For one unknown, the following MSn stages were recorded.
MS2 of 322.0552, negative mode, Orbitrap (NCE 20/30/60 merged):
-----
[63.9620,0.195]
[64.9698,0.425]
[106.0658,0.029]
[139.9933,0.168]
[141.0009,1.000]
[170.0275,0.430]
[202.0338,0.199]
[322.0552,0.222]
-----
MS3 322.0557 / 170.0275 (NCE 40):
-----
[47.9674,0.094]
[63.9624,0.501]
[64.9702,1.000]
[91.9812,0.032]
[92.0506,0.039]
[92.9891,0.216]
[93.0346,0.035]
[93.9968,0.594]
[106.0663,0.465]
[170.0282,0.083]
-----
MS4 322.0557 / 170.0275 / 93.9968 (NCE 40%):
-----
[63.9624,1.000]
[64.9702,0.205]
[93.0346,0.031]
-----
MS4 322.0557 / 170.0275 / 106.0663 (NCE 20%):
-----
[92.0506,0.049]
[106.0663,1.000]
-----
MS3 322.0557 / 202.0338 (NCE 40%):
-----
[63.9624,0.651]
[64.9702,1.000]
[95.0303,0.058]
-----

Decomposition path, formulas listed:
C15H13FNO4S-, minus C8H5FO2 gives C7H8NO2S-, minus C6H4 gives CH4NO2S-
C15H13FNO4S-, minus C8H5FO2 gives C7H8NO2S-, minus O2S gives C7H8N-
C15H13FNO4S-, minus C7H4O2 gives C8H9FNO2S-
adduct: [M-H]-
formula: C15H14FNO4S
smiles: CN(Cc1ccc(F)cc1)S(=O)(=O)c1ccc(C(=O)O)cc1
